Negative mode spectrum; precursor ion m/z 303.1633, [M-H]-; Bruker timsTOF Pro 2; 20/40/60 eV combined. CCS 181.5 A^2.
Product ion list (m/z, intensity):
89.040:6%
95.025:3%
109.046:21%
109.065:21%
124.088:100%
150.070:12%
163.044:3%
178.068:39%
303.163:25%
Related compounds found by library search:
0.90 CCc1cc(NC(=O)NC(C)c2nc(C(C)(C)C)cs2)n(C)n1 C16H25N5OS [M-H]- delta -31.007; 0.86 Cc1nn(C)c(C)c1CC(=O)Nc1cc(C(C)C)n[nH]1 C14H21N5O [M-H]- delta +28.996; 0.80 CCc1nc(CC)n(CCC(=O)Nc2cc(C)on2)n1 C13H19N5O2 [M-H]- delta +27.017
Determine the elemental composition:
C16H21FN4O
Any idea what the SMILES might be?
CCc1nn(C)cc1NC(=O)NC(C)c1ccc(C)c(F)c1
